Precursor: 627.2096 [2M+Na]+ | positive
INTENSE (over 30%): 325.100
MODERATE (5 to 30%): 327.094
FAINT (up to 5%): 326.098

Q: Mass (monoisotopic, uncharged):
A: 302.1089
Q: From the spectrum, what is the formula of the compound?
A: C16H18N2O2S
Q: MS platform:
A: Bruker timsTOF Pro 2
Q: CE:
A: 20 eV
Q: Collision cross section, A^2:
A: 246.8
